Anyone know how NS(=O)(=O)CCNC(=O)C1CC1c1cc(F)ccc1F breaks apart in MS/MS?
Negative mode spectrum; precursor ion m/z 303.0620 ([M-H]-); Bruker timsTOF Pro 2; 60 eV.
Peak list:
(61.972, 37) NOS-, (63.963, 41) O2S-, (78.974, 100) HNO2S-, (79.982, 85) H2NO2S-, (93.995, 6)
(93.998, 14) CH4NO2S-, (105.998, 3) C2H4NO2S-, (133.046, 3) C9H6F-
CCS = 171.8
